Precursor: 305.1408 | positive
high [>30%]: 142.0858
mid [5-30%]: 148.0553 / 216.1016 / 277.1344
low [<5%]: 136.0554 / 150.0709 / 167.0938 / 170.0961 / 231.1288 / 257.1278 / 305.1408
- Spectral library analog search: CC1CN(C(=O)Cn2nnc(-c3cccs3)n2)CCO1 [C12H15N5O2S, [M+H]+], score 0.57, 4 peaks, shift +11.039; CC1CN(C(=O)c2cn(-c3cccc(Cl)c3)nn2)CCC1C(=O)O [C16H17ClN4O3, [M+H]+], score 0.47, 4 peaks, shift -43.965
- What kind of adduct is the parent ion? [M+H]+
- Candidate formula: C15H17FN4O2
- Give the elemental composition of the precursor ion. C15H18FN4O2+
- Structure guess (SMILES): O=C(O)C1CCN(Cc2cnnn2-c2ccccc2F)CC1
- Which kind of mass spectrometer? Orbitrap ID-X
- Energy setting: NCE 20%
